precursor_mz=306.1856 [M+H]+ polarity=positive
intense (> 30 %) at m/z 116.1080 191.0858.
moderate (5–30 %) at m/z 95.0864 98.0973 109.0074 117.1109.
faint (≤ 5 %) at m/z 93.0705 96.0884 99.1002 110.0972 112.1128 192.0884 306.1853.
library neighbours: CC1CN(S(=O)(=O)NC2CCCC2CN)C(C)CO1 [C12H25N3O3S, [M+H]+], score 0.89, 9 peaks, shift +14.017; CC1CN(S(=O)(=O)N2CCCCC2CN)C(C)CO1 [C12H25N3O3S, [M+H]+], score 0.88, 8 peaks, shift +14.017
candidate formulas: C13H24F5NO (+1.7 ppm), C13H27N3O3S (+3.3 ppm), C15H28ClNO3 (+8.4 ppm); 15 CHNOPSFCl formulas within 10 ppm
formula: C13H27N3O3S
rdbe: 2
smiles: CC1CN(S(=O)(=O)NC2CCCCC2CN)CC(C)O1
instrument: Bruker timsTOF Pro 2
collision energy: stepped 20/40/60 eV
ccs: 174.5
